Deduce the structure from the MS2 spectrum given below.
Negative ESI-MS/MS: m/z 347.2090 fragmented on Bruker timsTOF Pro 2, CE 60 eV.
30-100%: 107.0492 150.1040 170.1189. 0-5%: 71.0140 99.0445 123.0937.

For [M-H]- the neutral molecule weighs 347.2090 + 1.0073 = 348.2163.
20 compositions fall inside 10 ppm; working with C18H28N4O3 (+0.4 ppm; RDBE 7).
Proposed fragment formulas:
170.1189 C9H16NO2-, loss of C9H11N3O
150.1040 C8H12N3-, loss of C10H15NO3
107.0492 C7H7O-, loss of C11H20N4O2
99.0445 C5H7O2-, loss of C13H20N4O
Formula C18H28N4O3 - structure CC(C)Cc1ncc(NC(=O)NC(C)C2CC(C(=O)O)C2(C)C)cn1.
